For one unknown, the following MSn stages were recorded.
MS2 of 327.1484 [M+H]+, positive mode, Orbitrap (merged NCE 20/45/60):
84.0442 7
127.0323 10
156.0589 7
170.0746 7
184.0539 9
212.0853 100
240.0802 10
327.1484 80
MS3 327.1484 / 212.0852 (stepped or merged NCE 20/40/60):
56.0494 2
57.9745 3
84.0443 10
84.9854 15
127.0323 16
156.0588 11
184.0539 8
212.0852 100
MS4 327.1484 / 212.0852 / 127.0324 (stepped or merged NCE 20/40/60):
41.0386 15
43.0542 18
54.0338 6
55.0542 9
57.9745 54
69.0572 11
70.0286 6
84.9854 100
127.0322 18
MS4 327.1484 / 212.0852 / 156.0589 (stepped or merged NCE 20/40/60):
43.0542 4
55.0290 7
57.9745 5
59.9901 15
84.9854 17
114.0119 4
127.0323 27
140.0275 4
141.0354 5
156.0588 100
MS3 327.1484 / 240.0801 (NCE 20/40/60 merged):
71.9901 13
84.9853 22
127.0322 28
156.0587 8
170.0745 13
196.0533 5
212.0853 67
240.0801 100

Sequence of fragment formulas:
C14H23N4O3S+, minus C5H9NO2 gives C9H14N3OS+, minus C4H7NO gives C5H7N2S+
C14H23N4O3S+, minus C5H9NO2 gives C9H14N3OS+, minus C3H4O gives C6H10N3S+
C14H23N4O3S+, minus C4H9NO gives C10H14N3O2S+
{"formula": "C14H22N4O3S", "smiles": "n1nc(C(C)C)sc1N1CCOC(C(=O)N2CCOCC2)C1"}
